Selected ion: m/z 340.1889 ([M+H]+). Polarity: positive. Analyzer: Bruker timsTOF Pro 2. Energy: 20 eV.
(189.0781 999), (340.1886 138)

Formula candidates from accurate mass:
C14H22FN7O2 (-0.8 ppm), C17H21N7O (+2.6 ppm), C19H27F2NS (-4.7 ppm); 33 CHNOPSFCl formulas within 10 ppm
Identify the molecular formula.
C17H21N7O
Resolved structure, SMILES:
Cc1nn(C)c(-n2cccn2)c1C(=O)N1CCC(c2ccn[nH]2)CC1
